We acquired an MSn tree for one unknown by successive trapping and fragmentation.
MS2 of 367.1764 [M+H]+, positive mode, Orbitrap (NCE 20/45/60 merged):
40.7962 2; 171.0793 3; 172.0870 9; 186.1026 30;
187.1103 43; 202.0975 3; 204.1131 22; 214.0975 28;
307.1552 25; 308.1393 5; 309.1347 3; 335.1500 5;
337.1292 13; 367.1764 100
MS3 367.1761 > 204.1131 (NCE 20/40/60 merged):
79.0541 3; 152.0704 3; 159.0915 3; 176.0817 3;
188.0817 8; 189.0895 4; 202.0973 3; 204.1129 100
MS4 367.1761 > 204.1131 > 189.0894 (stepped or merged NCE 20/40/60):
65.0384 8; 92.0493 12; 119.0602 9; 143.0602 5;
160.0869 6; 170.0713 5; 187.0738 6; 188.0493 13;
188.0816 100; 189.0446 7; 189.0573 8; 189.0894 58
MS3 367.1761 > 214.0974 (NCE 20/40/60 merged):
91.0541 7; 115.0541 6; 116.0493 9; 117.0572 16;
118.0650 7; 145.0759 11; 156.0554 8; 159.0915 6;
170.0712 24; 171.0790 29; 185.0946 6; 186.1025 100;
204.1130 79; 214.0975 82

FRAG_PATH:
C20H23N4O3+ -(C8H11NO2)-> C12H12N3O+
Q: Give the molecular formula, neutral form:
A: C20H22N4O3
Q: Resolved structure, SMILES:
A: COc1ccc(OC)c(NC(=O)c2c3c(nc4c2c(C)nn4C)CCC3)c1
